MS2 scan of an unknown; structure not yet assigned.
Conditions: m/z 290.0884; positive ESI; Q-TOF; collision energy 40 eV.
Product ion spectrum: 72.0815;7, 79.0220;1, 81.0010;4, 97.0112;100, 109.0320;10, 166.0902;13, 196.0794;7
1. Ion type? [M+H]+
2. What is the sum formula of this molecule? C12H19NO3S2
3. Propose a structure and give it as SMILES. CCS(=O)(=O)CC(C)N(C)C(=O)Cc1cccs1
